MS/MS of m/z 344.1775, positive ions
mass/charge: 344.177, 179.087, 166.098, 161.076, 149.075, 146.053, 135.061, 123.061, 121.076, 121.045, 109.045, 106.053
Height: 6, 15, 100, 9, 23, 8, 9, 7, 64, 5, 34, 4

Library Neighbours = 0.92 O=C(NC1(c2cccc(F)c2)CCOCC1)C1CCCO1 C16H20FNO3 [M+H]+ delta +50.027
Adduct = [M+H]+
Formula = C19H22FN3O2
Smiles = CN(C)c1ccnc(C(=O)NC2(c3cccc(F)c3)CCOCC2)c1
Name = 4-(dimethylamino)-N-[4-(3-fluorophenyl)oxan-4-yl]pyridine-2-carboxamide
Instrument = Bruker timsTOF Pro 2
Collision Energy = stepped 20/40/60 eV
Ccs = 186.4
